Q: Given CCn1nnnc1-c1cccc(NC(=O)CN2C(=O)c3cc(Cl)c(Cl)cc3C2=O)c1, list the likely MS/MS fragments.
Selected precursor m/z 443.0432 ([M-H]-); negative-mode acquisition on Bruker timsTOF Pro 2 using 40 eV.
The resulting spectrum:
peak 144.962 I=13, peak 163.992 I=9, peak 191.986 I=4, peak 199.967 I=86, peak 200.952 I=12, peak 213.946 I=74, peak 227.962 I=100, peak 371.991 I=2, peak 372.000 I=3
